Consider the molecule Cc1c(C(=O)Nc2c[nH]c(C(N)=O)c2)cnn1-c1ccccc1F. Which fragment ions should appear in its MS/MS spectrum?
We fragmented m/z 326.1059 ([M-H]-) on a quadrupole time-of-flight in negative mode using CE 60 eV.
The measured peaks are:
S, over 30%: m/z 110.0410; 154.0535; 155.0613
M, 5 to 30%: m/z 90.0349; 107.0252; 201.0487
W, up to 5%: m/z 79.0308; 81.0447; 140.0388
